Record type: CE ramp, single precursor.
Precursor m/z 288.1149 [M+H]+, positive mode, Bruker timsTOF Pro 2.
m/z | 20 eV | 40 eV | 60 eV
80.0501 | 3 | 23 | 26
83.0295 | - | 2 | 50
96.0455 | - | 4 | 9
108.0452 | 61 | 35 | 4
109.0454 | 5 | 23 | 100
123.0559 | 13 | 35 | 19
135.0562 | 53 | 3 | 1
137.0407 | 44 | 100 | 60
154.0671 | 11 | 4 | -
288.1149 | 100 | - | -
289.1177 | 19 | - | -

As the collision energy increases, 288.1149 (C15H15FN3O2+) gives way to 109.0454 (C7H6F+) as the dominant ion.
Which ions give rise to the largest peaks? 154.0671 C8H9FNO+; 137.0407 C8H6FO+; 109.0454 C7H6F+
Formula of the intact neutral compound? C15H14FN3O2
What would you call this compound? 6-(2-fluoro-5-methylbenzoyl)-3H,4H,5H,6H,7H,8H-pyrido[4,3-d]pyrimidin-4-one
Deduced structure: Cc1ccc(F)c(C(=O)N2CCc3nc[nH]c(=O)c3C2)c1
